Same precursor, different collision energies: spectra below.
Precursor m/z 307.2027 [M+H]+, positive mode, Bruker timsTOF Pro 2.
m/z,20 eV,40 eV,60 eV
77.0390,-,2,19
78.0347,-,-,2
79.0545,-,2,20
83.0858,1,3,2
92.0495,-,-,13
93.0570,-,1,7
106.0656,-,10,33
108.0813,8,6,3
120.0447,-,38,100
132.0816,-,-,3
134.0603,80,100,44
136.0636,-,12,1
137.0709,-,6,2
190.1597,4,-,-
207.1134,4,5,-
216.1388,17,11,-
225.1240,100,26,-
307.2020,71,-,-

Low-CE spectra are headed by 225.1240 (C11H17N2O3+); high-CE spectra are headed by 120.0447 (C7H6NO+).
Which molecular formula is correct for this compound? C17H26N2O3. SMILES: CN(c1ccc(C(=O)NC(CO)CO)cc1)C1CCCCC1.
